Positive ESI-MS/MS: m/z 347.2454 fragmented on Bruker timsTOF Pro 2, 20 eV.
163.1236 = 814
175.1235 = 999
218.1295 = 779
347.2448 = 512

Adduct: [M+H]+
Neutral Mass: 346.2369
Formula: C19H30N4O2
Fragments: 218.1295 C12H16N3O+; 175.1235 C11H15N2+; 163.1236 C10H15N2+
Groups: methoxy; urea; pyridine; pyrrolidine
Smiles: COCC1(CNC(=O)NCc2ccc(C)nc2N2CCCC2)CCC1
